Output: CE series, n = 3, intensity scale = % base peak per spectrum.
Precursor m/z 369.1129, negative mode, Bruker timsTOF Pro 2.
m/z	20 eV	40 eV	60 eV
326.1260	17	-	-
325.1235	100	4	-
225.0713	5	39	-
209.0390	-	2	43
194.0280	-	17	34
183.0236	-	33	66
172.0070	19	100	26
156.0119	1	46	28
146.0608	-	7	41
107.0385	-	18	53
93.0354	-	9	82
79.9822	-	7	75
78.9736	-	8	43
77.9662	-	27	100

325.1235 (C15H21N2O4S-) is most intense at low collision energy but is overtaken by 77.9662 (NO2S-) at high collision energy.
What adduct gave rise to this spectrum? [M-H]-. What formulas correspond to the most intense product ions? 325.1235 C15H21N2O4S-; 225.0713 C10H13N2O2S-; 209.0390 C9H9N2O2S-; 183.0236 C7H7N2O2S-; 172.0070 C6H6NO3S-; 156.0119 C6H6NO2S-; 146.0608 C9H8NO-; 107.0385 C6H5NO-. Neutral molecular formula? C16H22N2O6S. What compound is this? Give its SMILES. C(=O)(O)c1cc(S(N)(=O)=O)ccc1N1CC(CC)OC2(CCOC2)C1.
